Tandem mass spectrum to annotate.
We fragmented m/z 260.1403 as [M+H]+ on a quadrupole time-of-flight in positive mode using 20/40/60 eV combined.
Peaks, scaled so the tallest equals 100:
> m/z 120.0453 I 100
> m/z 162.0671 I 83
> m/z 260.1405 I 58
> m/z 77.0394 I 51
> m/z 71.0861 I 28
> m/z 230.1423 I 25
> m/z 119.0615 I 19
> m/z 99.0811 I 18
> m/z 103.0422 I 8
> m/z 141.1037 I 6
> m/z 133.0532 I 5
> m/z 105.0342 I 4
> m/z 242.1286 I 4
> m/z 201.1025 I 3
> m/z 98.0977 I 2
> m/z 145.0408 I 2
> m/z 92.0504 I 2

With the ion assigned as [M+H]+, the free molecule has mass 260.1403 - 1.0073 = 259.1330.
Accurate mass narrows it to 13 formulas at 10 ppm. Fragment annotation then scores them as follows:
C14H17N3O2 +3.7 ppm, 100%
C9H18ClN7 +7.0 ppm, 78%
C7H14FN9O +9.6 ppm, 100%
Fragment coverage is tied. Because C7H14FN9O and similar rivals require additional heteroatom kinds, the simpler C14H17N3O2 is chosen (+3.7 ppm; RDBE 8).
What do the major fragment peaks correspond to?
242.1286 C14H16N3O+, loss of water (H2O)
162.0671 C8H8N3O+, loss of C6H10O
119.0615 C7H7N2+, loss of C7H11NO2
99.0811 C6H11O+, loss of C8H7N3O
77.0394 C6H5+, loss of C8H13N3O2; phenyl
71.0861 C5H11+, loss of C9H7N3O2
Pretty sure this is c1(-c2ccccc2)nonc1NC(=O)C(CC)CC - formula checks out as C14H17N3O2.
